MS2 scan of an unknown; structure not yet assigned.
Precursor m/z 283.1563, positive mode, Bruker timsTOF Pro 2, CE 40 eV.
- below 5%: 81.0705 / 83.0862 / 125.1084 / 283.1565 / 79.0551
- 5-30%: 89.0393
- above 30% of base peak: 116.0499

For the [M+H]+ case the neutral comes to 283.1563 - 1.0073 = 282.1490 Da.
20 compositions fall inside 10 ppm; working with C16H18N4O (+3.4 ppm; RDBE 10).
Formulas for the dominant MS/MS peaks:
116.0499 C8H6N+, loss of C8H13N3O
89.0393 C7H5+, loss of C9H14N4O
Fragment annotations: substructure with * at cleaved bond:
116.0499 *Cc1cccc(C#N)c1
89.0393 *Cc1cccc(*)c1
The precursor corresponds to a C16H18N4O species with structure N#Cc1cccc(CNc2nnc(C3CCCCC3)o2)c1.
